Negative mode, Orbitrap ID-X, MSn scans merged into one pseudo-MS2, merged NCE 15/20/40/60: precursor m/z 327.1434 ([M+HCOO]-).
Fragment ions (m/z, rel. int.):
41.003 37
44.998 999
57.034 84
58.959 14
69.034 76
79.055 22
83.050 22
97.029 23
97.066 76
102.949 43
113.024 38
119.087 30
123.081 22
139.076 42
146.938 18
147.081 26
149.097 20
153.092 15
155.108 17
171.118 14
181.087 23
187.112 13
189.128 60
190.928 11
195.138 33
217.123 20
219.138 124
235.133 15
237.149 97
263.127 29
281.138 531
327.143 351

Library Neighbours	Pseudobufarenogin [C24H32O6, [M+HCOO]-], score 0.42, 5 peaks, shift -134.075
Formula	C15H22O5
Fragments	281.138 C15H21O5-; 219.138 C14H19O2-; 44.998 CHO2-
Class	Terpene lactones
Np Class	Terpenoids / Sesquiterpenoids
Smiles	OC1(C)CC2=C(COC2=O)C(O)C2CC(C)(CO)CC21
Name	Lactarorufin B
Main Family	Russulaceae
